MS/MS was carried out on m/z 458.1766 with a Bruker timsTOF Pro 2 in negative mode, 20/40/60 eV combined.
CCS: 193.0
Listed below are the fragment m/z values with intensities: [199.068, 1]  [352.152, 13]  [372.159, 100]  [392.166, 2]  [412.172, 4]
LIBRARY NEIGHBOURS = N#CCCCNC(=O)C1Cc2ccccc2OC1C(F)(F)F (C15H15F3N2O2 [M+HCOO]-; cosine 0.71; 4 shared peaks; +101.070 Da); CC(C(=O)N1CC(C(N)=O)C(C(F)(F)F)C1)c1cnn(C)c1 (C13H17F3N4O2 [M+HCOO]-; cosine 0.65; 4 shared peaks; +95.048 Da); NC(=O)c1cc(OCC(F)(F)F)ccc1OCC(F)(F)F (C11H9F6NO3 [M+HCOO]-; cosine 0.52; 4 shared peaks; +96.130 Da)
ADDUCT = [M+HCOO]-
FORMULA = C17H22F3N7O2
PRECURSOR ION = C18H23F3N7O4-
NEUTRAL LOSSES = CH2O2 (formic acid from the adduct) to 412.172
SMILES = Cc1nn(CC(F)(F)F)c(C)c1C1COCCN1C(=O)c1nc2n(n1)CCCN2
